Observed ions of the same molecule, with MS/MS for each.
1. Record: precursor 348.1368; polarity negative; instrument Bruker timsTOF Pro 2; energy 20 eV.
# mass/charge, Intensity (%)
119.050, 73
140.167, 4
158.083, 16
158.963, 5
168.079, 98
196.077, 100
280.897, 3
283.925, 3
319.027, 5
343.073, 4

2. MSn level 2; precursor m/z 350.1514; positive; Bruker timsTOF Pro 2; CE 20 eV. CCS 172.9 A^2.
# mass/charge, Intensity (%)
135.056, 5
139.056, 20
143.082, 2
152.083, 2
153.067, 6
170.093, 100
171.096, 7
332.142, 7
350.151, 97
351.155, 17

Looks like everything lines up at 349.1441 from 348.1368 as [M-H]-, 349.1441 from 350.1514 as [M+H]+ neutral.
1. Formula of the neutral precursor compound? C17H20FN3O4
2. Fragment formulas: from the [M-H]- precursor, 196.077 C10H11FNO2-, 158.083 C7H12NO3-, 119.050 C8H7O-
3. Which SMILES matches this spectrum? COc1ccc(CCC(=O)NC2COCC2Oc2cn[nH]c2)cc1F
